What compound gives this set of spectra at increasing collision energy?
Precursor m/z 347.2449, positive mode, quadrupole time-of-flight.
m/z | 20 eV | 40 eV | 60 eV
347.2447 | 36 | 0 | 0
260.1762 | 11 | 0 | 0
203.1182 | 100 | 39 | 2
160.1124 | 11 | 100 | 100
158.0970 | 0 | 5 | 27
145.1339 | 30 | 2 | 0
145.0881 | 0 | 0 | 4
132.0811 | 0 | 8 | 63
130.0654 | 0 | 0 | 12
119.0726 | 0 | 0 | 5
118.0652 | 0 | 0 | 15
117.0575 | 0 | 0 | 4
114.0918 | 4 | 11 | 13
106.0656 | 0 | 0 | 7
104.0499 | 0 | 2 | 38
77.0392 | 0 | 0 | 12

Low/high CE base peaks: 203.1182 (C12H15N2O+) / 160.1124 (C11H14N+).
1. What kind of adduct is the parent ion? [M+H]+
2. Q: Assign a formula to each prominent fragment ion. 260.1762 C15H22N3O+, 203.1182 C12H15N2O+, 160.1124 C11H14N+, 158.0970 C11H12N+, 145.1339 C7H17N2O+, 132.0811 C9H10N+, 130.0654 C9H8N+, 118.0652 C8H8N+
3. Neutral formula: C19H30N4O2
4. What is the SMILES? CN(CCN1CCOCC1)C(=O)NC1CCCN(c2ccccc2)C1
